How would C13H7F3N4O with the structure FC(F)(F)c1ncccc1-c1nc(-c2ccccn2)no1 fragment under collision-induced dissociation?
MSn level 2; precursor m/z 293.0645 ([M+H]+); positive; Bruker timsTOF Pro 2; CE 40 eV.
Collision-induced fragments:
174.017,447|146.022,999 = C6H3F3N+|121.041,44
96.026,103|78.035,38
Ion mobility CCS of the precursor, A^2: 159.0
